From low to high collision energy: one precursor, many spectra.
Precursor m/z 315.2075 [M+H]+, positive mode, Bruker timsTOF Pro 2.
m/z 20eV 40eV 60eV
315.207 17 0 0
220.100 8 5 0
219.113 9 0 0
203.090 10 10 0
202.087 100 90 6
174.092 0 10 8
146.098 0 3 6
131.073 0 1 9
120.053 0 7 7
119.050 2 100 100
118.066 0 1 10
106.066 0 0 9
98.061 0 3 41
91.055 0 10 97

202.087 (C12H12NO2+) rules the low-energy spectrum, and 119.050 (C8H7O+) rules the high-energy one.
- Product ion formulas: 202.087 C12H12NO2+, 119.050 C8H7O+, 98.061 C5H8NO+, 91.055 C7H7+
- What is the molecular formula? C19H26N2O2
- Structure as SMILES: CC(C)C1(CNC(=O)c2cccc(CN3CCCC3=O)c2)CC1
